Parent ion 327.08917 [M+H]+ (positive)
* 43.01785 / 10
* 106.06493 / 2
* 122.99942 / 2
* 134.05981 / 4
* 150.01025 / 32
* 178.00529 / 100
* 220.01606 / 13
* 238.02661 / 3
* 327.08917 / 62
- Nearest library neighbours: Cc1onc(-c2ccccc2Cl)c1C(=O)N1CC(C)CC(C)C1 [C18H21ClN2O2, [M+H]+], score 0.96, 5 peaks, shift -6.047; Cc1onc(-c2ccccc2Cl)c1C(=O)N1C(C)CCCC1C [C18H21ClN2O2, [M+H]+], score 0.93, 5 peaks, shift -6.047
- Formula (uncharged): C18H15ClN2O2
- SMILES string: Cc1onc(-c2ccccc2Cl)c1C(=O)N(C)c1ccccc1
- Which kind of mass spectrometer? Orbitrap ID-X
- Which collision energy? NCE 20/30/60 merged
